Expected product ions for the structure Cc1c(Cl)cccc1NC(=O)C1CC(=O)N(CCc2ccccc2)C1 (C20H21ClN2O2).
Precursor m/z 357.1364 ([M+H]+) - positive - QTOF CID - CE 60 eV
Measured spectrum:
{"moz": [105.0702, 79.0541, 103.0545, 77.0386],
 "RelativeIntensity": [100, 18, 14, 14]}
